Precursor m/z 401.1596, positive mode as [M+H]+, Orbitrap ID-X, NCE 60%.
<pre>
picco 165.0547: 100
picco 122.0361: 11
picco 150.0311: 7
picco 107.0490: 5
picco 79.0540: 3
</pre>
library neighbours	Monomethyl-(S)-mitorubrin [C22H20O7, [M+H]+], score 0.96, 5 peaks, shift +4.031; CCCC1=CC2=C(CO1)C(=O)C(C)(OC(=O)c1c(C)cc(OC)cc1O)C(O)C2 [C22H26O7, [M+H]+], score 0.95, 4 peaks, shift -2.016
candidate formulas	C18H29ClN4S2 (+0.3 ppm), C22H24O7 (+0.3 ppm), C16H30Cl2N2O5 (-2.1 ppm), C16H25N4O6P (+2.9 ppm), C17H33ClO4S2 (+3.6 ppm); 67 CHNOPSFCl formulas within 5 ppm
formula	C22H24O7
name	Kasanosin C
smiles	CC=CC1=CC2=C(CO1)C(=O)C(C)(OC(=O)c1c(C)cc(O)cc1OC)C(O)C2
